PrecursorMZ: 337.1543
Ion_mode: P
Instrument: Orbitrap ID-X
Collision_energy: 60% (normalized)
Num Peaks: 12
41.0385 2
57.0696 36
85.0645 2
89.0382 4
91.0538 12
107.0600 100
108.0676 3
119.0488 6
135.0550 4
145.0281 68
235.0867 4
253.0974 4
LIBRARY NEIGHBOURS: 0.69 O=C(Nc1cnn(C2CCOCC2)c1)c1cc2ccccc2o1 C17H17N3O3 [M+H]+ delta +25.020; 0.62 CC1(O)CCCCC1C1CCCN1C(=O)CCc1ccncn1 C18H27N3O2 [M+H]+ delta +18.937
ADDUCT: [M+H]+
NEUTRAL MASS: 336.1474
FORMULA: C20H20N2O3
FRAGMENTS: 145.0281 C9H5O2+; 119.0488 C8H7O+; 107.0600 C6H7N2+; 91.0538 C7H7+; 57.0696 C4H9+
DIAGNOSTIC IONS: 57.0696 = butyl cation
SMILES: c1cccc2oc(C(=O)Nc3ccc(NC(=O)CC(C)C)cc3)cc12
